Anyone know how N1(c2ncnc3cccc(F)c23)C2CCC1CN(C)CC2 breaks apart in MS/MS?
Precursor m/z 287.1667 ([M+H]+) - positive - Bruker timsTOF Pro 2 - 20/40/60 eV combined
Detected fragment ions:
strong (>30%): 287.167
medium (5-30%): 124.113 139.124 149.052 164.062 176.064 187.067 188.064 203.087 230.109 244.125
